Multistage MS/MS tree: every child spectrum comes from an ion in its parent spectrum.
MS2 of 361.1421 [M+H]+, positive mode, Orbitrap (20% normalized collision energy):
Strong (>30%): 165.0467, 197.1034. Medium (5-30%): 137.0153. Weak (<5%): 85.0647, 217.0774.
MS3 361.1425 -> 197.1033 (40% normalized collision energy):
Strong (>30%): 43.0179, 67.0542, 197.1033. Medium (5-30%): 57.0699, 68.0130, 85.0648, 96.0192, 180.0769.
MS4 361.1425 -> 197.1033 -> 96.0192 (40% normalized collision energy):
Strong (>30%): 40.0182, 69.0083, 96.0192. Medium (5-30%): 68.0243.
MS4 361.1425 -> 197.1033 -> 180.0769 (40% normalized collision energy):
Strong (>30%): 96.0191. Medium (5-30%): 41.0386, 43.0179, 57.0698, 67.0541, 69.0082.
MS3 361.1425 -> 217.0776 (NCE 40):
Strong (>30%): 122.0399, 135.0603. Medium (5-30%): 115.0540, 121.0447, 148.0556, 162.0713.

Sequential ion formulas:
C18H22ClN4O2+ -(C10H9Cl)-> C8H13N4O2+ -(C5H11NO)-> C3H2N3O+
C18H22ClN4O2+ -(C10H9Cl)-> C8H13N4O2+ -(H3N)-> C8H10N3O2+
1. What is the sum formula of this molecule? C18H21ClN4O2
2. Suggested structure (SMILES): CC1(Cn2cc(C(=O)NC3(c4ccc(Cl)cc4)CCC3)nn2)COC1
